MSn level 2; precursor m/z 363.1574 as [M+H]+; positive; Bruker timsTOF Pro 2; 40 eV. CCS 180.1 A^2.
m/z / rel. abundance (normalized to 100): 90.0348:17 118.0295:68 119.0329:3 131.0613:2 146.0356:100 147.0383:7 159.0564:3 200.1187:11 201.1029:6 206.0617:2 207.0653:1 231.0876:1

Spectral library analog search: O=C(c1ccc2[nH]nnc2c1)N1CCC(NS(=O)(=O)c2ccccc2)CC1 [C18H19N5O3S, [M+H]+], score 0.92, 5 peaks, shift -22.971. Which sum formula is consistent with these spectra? C19H18N6O2. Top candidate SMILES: N#CCc1ccc(NC(=O)CCCNC(=O)c2ccc3[nH]nnc3c2)cc1.
